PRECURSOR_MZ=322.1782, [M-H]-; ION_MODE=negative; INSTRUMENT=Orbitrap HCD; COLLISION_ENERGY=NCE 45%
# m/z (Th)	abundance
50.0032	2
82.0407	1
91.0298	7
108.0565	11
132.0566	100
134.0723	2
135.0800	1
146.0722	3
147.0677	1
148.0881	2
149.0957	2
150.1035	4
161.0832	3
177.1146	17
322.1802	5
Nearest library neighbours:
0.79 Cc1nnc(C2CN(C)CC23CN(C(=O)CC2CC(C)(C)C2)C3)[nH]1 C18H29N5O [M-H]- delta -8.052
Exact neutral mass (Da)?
323.1858
Which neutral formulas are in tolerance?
C17H21N7 (-1.1 ppm), C19H24F3N (-1.9 ppm), C14H30NO5P (-2.1 ppm); 12 CHNOPSFCl formulas within 5 ppm
Elemental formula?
C17H21N7
Parent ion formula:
C17H20N7-
MS2 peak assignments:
177.1146 C9H13N4-, 150.1035 C8H12N3-, 132.0566 C7H6N3-, 108.0565 C5H6N3-, 91.0298 C5H3N2-
Key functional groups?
tertiary amine; nitrile; pyridine; pyrrolidine
Output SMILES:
C12(CN(C)CC1c1n[nH]c(C)n1)CN(c1ccc(C#N)c(C)n1)C2
